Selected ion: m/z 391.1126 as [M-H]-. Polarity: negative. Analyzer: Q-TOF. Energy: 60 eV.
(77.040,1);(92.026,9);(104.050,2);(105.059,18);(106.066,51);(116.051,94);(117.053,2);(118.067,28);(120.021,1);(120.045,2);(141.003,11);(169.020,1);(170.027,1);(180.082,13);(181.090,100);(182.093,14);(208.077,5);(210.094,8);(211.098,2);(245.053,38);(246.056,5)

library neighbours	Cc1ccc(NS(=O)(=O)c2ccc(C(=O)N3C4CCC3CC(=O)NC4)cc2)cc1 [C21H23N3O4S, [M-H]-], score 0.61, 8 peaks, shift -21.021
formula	C22H20N2O3S
fragments	245.053 C13H11NO2S-, 118.067 C8H8N-, 116.051 C8H6N-, 106.066 C7H8N-, 105.059 C7H7N-
smiles	Cc1ccc(NS(=O)(=O)c2ccc(C(=O)N3CCc4ccccc43)cc2)cc1
